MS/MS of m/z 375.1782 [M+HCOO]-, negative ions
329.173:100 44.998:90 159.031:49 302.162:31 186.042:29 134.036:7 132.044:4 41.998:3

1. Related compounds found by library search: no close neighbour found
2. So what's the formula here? C16H22N6O2
3. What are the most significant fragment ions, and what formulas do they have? 329.173 C16H21N6O2-, 302.162 C15H20N5O2-, 186.042 C8H4N5O-
4. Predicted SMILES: COCC1(C)CCN(C(=O)Nc2cnn(-c3ncccn3)c2)CC1
5. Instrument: Orbitrap ID-X, MSn scans merged into one pseudo-MS2
6. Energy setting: NCE 20/30/40/60 merged
